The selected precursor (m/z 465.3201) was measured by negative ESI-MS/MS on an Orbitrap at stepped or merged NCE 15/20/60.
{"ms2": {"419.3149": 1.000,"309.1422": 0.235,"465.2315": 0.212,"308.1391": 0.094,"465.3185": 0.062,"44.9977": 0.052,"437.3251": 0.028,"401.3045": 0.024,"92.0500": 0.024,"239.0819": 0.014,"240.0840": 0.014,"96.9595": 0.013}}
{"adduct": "[M+HCOO]-", "neutral_mass": "420.3240", "candidate_formulas": "C24H43F3O2 (+0.9 ppm), C19H41FN6O3 (-1.2 ppm), C27H45FS (-1.7 ppm), C21H44N2O6 (+4.7 ppm), C26H44O4 (-4.9 ppm); 12 CHNOPSFCl formulas within 5 ppm", "formula": "C26H44O4", "fragments": "419.3149 C26H43O4-; 44.9977 CHO2-", "class": "Steroids and steroid derivatives / Bile acids, alcohols and derivatives", "name": "Obeticholic acid", "smiles": "CCC1C(O)C2C3CCC(C(C)CCC(=O)O)C3(C)CCC2C2(C)CCC(O)CC12"}
